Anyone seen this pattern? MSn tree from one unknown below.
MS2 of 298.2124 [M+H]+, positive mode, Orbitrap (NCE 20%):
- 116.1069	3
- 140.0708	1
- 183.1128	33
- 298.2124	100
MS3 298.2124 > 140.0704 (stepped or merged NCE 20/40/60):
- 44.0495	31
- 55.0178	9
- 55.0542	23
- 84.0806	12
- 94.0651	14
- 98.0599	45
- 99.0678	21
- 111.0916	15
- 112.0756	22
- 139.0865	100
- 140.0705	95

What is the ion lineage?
C15H28N3O3+ -(C8H18N2O)-> C7H10NO2+
1. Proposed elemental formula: C15H27N3O3
2. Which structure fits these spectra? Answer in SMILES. CN1CCC(C(=O)NCCN2CCOCC2(C)C)CC1=O
